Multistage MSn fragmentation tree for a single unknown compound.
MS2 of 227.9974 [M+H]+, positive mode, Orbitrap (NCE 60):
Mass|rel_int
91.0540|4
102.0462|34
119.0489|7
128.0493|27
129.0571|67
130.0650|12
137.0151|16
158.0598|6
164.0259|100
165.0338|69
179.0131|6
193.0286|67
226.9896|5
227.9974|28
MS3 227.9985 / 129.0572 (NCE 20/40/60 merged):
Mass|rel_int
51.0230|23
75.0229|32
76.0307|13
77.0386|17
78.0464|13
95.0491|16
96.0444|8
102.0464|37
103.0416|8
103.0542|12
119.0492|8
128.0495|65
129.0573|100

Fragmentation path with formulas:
C10H8Cl2NO+, minus CHCl2O gives C9H7N+
formula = C10H7Cl2NO
name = Chlorquinaldol
smiles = c1(O)c(Cl)cc(Cl)c2ccc(C)nc12
